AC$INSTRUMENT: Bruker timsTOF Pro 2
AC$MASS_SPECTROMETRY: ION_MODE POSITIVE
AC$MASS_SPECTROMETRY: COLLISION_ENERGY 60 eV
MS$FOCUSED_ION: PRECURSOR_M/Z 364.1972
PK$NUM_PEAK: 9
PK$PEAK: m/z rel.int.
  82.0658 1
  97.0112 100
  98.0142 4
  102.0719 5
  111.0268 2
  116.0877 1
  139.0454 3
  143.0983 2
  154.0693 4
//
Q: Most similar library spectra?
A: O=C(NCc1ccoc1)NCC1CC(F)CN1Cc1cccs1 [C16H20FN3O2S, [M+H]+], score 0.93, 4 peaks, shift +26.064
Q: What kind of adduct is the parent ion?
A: [M+H]+
Q: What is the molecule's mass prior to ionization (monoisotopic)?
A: 363.1893
Q: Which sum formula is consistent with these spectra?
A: C18H26FN5S
Q: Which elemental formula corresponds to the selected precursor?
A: C18H27FN5S+
Q: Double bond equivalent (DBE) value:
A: 8
Q: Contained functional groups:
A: tertiary amine, pyrrolidine, thiophene
Q: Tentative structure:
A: C1(F)CC(CN(C)Cc2nnc(C3CC3)n2C)N(Cc2cccs2)C1
